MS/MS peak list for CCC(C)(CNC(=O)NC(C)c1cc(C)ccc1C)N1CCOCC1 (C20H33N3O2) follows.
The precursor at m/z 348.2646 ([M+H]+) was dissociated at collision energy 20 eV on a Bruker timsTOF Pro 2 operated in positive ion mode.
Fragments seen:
86.0973; 5 C5H12N+
129.1031; 24 C6H13N2O+
133.1019; 7 C10H13+
199.1451; 8 C10H19N2O2+
261.1967; 64 C16H25N2O+
348.2660; 100 C20H34N3O2+
